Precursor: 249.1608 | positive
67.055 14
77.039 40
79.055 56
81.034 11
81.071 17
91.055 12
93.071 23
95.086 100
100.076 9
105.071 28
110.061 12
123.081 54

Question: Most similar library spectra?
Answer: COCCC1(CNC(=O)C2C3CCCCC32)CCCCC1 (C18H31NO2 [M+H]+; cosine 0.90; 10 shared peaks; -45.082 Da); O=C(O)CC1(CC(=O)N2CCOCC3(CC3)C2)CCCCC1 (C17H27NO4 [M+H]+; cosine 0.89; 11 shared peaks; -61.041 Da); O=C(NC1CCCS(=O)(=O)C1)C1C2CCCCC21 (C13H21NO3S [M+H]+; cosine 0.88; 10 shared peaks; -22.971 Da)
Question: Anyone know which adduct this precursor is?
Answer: [M+H]+
Question: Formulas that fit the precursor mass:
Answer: C11H21FN2O3 (-0.4 ppm), C7H20N8S (+1.5 ppm), C12H25O3P (-2.4 ppm), C14H20N2O2 (+4.2 ppm); 7 CHNOPSFCl formulas within 10 ppm
Question: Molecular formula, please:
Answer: C14H20N2O2
Question: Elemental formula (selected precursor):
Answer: C14H21N2O2+
Question: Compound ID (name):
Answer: N-(5-ethyl-3-methyl-1,2-oxazol-4-yl)spiro[2.4]heptane-1-carboxamide
Question: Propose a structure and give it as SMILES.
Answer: CCc1onc(C)c1NC(=O)C1CC12CCCC2
Question: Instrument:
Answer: Bruker timsTOF Pro 2
Question: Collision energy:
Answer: 40 eV
Question: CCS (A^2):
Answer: 164.2
